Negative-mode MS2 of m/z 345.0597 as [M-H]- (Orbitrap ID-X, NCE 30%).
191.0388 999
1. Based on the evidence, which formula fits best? C14H14N6OS2
2. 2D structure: CC(=O)Nc1nc(CSc2nnc(-c3ccncc3)n2C)cs1
3. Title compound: N-[4-({[4-methyl-5-(pyridin-4-yl)-4H-1,2,4-triazol-3-yl]sulfanyl}methyl)-1,3-thiazol-2-yl]acetamide
